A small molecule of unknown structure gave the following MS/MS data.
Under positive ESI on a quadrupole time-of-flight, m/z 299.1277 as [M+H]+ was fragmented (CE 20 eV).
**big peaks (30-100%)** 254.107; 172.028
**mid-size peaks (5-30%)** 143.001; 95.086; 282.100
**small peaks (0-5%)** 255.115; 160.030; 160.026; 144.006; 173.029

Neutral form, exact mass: 298.1197
Formula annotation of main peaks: 254.107 C12H17ClN3O+; 172.028 C6H7ClN3O+; 143.001 C5H4ClN2O+
Neutral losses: CH3NO (formamide (or NH3 + CO)) to 254.107
Q: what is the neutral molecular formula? C13H19ClN4O2
Any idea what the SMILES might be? Cn1ncc(Cl)c1C(=O)NCC1CCC(C(N)=O)CC1
Identity: 4-chloro-1-methyl-N-{[(1r,4r)-4-carbamoylcyclohexyl]methyl}-1H-pyrazole-5-carboxamide
